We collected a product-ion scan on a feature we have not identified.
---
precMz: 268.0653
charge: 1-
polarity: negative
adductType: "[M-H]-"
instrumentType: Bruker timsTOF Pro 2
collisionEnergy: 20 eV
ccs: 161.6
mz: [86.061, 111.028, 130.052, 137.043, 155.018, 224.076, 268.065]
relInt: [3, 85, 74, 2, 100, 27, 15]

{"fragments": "224.076 C11H14NO2S-, 130.052 C5H8NO3-, 111.028 C6H7S-, 86.061 C4H8NO-", "neutral_losses": "CO2 (carbon dioxide) to 224.076", "formula": "C12H15NO4S", "rdbe": "6", "name": "4-[2-(thiophen-2-yl)propanoyl]morpholine-3-carboxylic acid", "smiles": "CC(C(=O)N1CCOCC1C(=O)O)c1cccs1"}
